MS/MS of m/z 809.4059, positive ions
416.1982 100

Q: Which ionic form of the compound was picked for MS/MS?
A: [2M+Na]+
Q: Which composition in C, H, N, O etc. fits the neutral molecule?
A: C20H31N3O3S
Q: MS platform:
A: Bruker timsTOF Pro 2
Q: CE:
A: stepped 20/40/60 eV
Q: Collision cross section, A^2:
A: 273.2
